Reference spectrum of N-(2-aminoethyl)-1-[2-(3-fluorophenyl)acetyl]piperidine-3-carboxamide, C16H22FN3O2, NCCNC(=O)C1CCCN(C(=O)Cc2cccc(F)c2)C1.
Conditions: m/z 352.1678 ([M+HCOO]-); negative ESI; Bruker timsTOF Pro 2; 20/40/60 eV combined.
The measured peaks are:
101.0741 <3>
127.0859 <5> = C6H11N2O-
135.0250 <37> = C8H4FO-
170.1295 <76> = C8H16N3O-
306.1615 <100> = C16H21FN3O2-
CCS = 181.3
